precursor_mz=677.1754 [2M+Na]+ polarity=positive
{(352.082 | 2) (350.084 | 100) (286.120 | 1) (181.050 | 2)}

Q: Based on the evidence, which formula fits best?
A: C18H17NO3S
Q: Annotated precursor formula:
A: C36H34N2NaO6S2+
Q: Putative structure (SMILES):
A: Cc1ccccc1CS(=O)(=O)Cc1coc(-c2ccccc2)n1
Q: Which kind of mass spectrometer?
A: Bruker timsTOF Pro 2
Q: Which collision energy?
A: 40 eV
Q: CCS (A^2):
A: 243.2
